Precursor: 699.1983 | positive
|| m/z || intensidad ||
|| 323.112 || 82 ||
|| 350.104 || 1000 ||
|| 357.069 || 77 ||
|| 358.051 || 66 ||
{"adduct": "[2M+H]+", "formula": "C15H18F3NO3S", "smiles": "CS(=O)(=O)CC1CCN(C(=O)c2cc(C(F)F)ccc2F)CC1", "name": "1-[5-(difluoromethyl)-2-fluorobenzoyl]-4-(methanesulfonylmethyl)piperidine", "instrument": "Bruker timsTOF Pro 2", "collision_energy": "20 eV", "ccs": "234.7"}
